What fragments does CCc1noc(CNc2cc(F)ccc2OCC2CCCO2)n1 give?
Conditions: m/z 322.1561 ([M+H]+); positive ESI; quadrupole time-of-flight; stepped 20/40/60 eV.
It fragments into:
strong (>30%): 140.0511 [C7H7FNO+] 224.1086 [C12H15FNO2+]
medium (5-30%): 113.0401 [C6H6FO+] 112.0559 [C6H7FN+] 95.0294 [C6H4F+] 180.0821 [C10H11FNO+]
weak (<5%): 138.0357 [C7H5FNO+] 166.0661 [C9H9FNO+] 85.0648 [C5H9O+] 322.1565 [C16H21FN3O3+] 152.0511 [C8H7FNO+] 83.0290 [C5H4F+] 92.0498 [C6H6N+] 154.0664 [C8H9FNO+] 178.0663 [C10H9FNO+] 165.0585 [C9H8FNO+]
